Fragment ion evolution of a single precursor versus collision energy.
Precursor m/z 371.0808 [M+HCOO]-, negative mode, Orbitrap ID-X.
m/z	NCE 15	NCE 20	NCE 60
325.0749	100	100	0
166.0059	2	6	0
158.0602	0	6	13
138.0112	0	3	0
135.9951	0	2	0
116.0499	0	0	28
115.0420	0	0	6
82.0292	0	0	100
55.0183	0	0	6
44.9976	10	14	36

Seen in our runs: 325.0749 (C18H14ClN2O2-) tops the low-energy scan, 82.0292 (C4H4NO-) tops the high-energy scan.
- Determine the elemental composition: C18H15ClN2O2
- In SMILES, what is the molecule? Cc1onc(-c2ccccc2)c1C(=O)NCc1ccc(Cl)cc1
